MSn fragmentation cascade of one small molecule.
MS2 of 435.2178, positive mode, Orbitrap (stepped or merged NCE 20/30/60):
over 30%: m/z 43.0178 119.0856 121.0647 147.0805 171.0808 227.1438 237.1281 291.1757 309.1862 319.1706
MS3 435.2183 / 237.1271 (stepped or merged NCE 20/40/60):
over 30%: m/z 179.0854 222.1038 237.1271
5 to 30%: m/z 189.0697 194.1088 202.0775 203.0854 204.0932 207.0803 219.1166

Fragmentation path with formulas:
C24H32FO6+, minus C7H15FO5 gives C17H17O+
ADDUCT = [M+H]+
FORMULA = C24H31FO6
CLASS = Steroids and steroid derivatives / Pregnane steroids
NAME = Dexamethasone acetate
SMILES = CC(=O)OCC(=O)C1(O)C(C)CC2C3CCC4=CC(=O)C=CC4(C)C3(F)C(O)CC21C
